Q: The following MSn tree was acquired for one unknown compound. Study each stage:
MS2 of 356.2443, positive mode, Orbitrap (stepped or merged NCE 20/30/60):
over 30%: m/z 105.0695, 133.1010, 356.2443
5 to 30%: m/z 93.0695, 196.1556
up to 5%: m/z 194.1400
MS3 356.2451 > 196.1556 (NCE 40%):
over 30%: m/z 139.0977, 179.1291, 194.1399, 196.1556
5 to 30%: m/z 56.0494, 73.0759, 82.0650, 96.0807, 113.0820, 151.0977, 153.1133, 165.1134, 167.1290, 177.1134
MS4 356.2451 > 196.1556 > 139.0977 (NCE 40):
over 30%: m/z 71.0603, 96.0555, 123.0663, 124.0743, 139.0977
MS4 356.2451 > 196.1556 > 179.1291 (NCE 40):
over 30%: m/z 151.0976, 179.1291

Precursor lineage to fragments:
C20H30N5O+ -(C11H12O)-> C9H18N5+ -(C3H7N)-> C6H11N4+
C20H30N5O+ -(C11H12O)-> C9H18N5+ -(H3N)-> C9H15N4+
How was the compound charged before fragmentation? [M+H]+
Molecular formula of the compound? C20H29N5O
Best-matching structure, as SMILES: Cc1ccc(C(C)(C)C(=O)N2CCC(c3nc(N(C)C)n[nH]3)CC2)cc1
